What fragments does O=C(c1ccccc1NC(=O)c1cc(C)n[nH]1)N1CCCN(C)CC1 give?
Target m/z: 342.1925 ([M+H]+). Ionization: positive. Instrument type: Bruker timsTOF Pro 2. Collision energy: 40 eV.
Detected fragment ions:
228.0772:100[C12H10N3O2+] 146.0244:13[C8H4NO2+] 120.0448:2[C7H6NO+] 115.1239:22[C6H15N2+] 109.0406:68[C5H5N2O+] 87.0926:2[C4H11N2+]
